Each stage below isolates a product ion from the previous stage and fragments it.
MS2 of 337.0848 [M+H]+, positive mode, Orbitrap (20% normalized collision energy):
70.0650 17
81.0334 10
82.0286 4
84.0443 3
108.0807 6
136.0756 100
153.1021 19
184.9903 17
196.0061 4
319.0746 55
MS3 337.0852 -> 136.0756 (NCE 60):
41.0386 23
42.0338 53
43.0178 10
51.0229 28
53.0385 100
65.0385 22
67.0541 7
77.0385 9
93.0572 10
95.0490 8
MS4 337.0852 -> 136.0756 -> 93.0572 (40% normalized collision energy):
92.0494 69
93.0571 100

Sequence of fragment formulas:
C15H17N2O5S+ -(C7H7NO4S)-> C8H10NO+ -(C2H3O)-> C6H7N+
{"formula": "C15H16N2O5S", "smiles": "Cc1cc(C2CCCN2S(=O)(=O)c2ccccc2C(=O)O)on1"}
